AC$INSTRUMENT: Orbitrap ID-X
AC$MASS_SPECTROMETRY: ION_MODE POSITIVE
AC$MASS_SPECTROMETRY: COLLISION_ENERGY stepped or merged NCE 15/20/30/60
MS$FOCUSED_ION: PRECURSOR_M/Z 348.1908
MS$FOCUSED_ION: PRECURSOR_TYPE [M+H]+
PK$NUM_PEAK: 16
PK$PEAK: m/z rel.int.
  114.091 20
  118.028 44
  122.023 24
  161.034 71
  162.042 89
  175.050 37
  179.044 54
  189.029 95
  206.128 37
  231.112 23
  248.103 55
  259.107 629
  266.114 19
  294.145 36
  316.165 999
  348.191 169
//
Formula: C18H25N3O4
Smiles: CCCCCn1c(=O)[nH]c2cc(C(=O)NCCCOC)ccc2c1=O
